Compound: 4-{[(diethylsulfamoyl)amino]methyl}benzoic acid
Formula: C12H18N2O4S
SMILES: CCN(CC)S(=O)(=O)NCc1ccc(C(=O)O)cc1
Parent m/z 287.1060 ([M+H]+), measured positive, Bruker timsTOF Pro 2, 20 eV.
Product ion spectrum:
135.0449 / 999; 287.1066 / 73; 107.0493 / 59; 134.0610 / 58
CCS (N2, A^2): 157.8
